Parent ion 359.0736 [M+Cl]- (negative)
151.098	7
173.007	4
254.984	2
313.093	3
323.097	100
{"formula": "C14H17FN4O2S", "neutral_losses": "ClH (hydrogen chloride) to 323.097", "rdbe": "8", "name": "3-{1-[(3-FLUOROPHENYL)METHANESULFONYL]PYRROLIDIN-2-YL}-5-METHYL-4H-1,2,4-TRIAZOLE", "smiles": "Cc1nc(C2CCCN2S(=O)(=O)Cc2cccc(F)c2)n[nH]1", "instrument": "Orbitrap ID-X", "collision_energy": "NCE 15"}
